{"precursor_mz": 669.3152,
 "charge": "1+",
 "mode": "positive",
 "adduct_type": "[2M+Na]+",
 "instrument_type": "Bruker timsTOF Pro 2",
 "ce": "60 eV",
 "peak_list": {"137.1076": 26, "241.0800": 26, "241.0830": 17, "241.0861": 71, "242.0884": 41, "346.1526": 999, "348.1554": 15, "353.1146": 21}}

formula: C19H21N3O2
smiles: O=C(NCC1Cc2ccccc21)c1cc(N2CCOCC2)ccn1
